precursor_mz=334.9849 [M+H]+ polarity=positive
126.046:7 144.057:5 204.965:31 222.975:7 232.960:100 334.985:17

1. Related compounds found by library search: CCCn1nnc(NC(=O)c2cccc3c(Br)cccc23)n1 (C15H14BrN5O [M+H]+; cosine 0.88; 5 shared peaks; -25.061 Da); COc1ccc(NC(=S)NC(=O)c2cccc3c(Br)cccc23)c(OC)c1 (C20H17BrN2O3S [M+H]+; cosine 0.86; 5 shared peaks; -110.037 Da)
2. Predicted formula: C14H11BrN2OS
3. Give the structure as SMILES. N(C(=O)c1cccc2c(Br)cccc12)C1=NCCS1
4. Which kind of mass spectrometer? Orbitrap ID-X
5. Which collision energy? merged NCE 20/30/60
